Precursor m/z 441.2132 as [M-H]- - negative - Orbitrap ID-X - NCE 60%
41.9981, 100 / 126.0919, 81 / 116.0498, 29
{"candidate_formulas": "C23H30N4O5 (-2.6 ppm), C20H39FO5S2 (-4.1 ppm), C16H30ClF3N8O (+4.9 ppm); 66 CHNOPSFCl formulas within 5 ppm", "formula": "C23H30N4O5", "diagnostic_ions": "41.9981 = cyanate", "smiles": "C(C(=O)N1CC(C(=O)N2CCCCC2)Oc2ccccc21)N1C(=O)NC(CC)(CC)C1=O"}
